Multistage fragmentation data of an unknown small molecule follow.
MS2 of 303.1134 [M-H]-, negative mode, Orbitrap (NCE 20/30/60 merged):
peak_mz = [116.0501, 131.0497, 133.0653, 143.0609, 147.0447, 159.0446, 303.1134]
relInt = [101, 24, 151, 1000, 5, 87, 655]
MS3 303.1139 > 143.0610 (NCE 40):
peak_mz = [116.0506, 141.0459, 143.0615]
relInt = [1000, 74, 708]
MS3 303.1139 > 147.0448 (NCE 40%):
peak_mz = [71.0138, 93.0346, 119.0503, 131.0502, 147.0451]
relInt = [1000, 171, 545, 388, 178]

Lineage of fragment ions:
C19H15N2O2- -(C10H8O2)-> C9H7N2-
C19H15N2O2- -(C10H8N2)-> C9H7O2-
Question: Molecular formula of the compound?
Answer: C19H16N2O2
Question: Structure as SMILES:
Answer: O=C(Nc1cnc2ccccc2c1)C1CCOc2ccccc21
Question: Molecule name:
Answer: N-(quinolin-3-yl)-3,4-dihydro-2H-1-benzopyran-4-carboxamide
